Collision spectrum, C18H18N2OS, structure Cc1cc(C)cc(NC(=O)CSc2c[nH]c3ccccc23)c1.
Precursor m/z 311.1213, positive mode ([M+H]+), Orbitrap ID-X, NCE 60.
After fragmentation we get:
m/z | abundance | assignment
190.0322 | 6 | C10H8NOS+
162.0914 | 17 | C10H12NO+
162.0372 | 16 | C9H8NS+
160.0757 | 42 | C10H10NO+
152.0528 | 7 | C8H10NS+
148.0214 | 98 | C8H6NS+
134.0963 | 3 | C9H12N+
132.0806 | 4 | C9H10N+
130.0650 | 4 | C9H8N+
122.0962 | 45 | C8H12N+
121.0884 | 22 | C8H11N+
120.0932 | 6 | 
119.0853 | 8 | 
118.0649 | 28 | C8H8N+
117.0571 | 100 | C8H7N+
108.0805 | 4 | C7H10N+
107.0727 | 11 | C7H9N+
106.0649 | 3 | C7H8N+
105.0696 | 17 | C8H9+
44.9792 | 2 | CHS+
